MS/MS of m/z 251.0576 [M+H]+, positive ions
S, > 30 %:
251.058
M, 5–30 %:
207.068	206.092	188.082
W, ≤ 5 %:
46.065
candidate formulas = C8H9F3N4S (+1.3 ppm), C12H11ClN2O2 (-2.3 ppm), C5H10F4N4OS (-3.3 ppm), C7H8F2N4O4 (-4.1 ppm); 14 CHNOPSFCl formulas within 5 ppm
formula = C12H11ClN2O2
fragments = 207.068 C11H12ClN2+
neutral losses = CO2 (carbon dioxide) to 207.068
smiles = CCc1c(C(=O)O)cnn1-c1ccccc1Cl
instrument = Orbitrap ID-X
collision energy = NCE 20
